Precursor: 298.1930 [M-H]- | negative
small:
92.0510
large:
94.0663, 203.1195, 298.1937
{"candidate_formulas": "C10H27ClFN7 (+0.8 ppm), C18H25N3O (+1.7 ppm), C15H26FN3O2 (-2.1 ppm), C16H30NO2P (-3.8 ppm), C15H29N3OS (-9.5 ppm); 11 CHNOPSFCl formulas within 10 ppm", "formula": "C18H25N3O", "fragments": "203.1195 C12H15N2O-; 94.0663 C6H8N-", "smiles": "CC1CC(C#N)(C(=O)NCC(Nc2ccccc2)C(C)C)C1", "instrument": "Bruker timsTOF Pro 2", "collision_energy": "20/40/60 eV combined", "ccs": "178.6"}
